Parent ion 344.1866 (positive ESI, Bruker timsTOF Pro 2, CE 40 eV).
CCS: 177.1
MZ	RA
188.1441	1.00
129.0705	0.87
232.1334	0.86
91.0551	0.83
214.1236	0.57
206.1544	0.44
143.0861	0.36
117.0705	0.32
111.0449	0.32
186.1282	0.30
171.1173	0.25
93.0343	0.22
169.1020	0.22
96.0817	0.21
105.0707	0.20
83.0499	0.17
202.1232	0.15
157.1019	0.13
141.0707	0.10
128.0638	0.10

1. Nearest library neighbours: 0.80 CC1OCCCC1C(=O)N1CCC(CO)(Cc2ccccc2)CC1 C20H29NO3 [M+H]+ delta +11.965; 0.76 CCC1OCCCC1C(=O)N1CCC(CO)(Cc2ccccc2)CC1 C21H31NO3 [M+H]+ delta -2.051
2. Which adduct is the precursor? [M+H]+
3. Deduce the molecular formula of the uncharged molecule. C20H25NO4
4. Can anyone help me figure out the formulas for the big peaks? 232.1334 C14H18NO2+, 214.1236 C14H16NO+, 188.1441 C13H18N+, 129.0705 C10H9+, 91.0551 C7H7+
5. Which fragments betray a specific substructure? 91.0551 = benzyl/tropylium
6. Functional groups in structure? carboxylic acid; amide; alcohol; benzene ring; piperidine
7. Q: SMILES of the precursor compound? O=C(O)C1(C(=O)N2CCCC(CO)(Cc3ccccc3)C2)CC=CC1
8. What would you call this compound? 1-[3-benzyl-3-(hydroxymethyl)piperidine-1-carbonyl]cyclopent-3-ene-1-carboxylic acid
